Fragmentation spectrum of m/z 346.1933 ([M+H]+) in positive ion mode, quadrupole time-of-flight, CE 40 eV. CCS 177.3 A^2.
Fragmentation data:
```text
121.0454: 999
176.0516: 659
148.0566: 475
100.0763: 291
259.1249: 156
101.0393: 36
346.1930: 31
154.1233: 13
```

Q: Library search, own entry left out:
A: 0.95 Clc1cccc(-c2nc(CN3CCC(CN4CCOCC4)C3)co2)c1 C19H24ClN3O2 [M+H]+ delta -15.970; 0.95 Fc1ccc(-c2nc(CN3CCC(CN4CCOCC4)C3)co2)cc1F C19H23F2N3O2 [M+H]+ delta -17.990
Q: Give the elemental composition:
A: C19H24FN3O2
Q: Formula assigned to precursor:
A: C19H25FN3O2+
Q: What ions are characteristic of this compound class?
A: 100.0763 = methylene-morpholinium
Q: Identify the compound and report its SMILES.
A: C1CN(Cc2coc(-c3ccc(F)cc3)n2)CC1CN1CCOCC1
